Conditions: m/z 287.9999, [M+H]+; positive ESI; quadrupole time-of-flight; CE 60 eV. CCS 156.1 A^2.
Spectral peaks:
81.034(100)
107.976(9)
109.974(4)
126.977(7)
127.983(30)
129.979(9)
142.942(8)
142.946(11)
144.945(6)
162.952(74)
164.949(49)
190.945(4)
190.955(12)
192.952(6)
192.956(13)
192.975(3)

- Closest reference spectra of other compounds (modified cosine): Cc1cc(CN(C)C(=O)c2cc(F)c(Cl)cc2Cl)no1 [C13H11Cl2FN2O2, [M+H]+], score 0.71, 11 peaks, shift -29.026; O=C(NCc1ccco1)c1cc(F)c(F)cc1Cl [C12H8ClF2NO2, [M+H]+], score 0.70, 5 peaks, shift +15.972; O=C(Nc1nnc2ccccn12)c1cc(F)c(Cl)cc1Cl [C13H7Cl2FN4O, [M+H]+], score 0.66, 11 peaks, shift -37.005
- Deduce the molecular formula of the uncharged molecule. C12H8Cl2FNO2
- Which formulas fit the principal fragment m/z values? 162.952 C6H2Cl2F+, 127.983 C6H2ClF+, 107.976 C6HCl+
- Resolved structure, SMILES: O=C(NCc1ccco1)c1cc(F)c(Cl)cc1Cl
